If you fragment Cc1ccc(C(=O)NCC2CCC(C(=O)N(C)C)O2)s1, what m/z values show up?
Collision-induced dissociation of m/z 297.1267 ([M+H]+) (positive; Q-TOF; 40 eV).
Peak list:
strong (>30%): 125.006
medium (5-30%): 138.092 156.103
weak (<5%): 72.046 82.066 97.012 102.056 110.097
Ion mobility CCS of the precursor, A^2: 168.0
